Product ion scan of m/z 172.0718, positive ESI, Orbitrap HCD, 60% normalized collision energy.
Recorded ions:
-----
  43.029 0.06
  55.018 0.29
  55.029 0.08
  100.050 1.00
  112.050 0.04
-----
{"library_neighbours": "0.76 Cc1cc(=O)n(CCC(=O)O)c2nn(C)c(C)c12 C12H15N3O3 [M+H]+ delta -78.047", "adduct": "[M+H]+", "neutral_mass": "171.0644", "candidate_formulas": "C6H9N3O3 (+0.8 ppm), C4H11F2N3S (+2.0 ppm)", "formula": "C6H9N3O3", "precursor_ion": "C6H10N3O3+", "fragments": "112.050 C4H6N3O+; 100.050 C3H6N3O+; 55.018 C3H3O+", "smiles": "C(=O)(O)CCn1ncn(C)c1=O"}
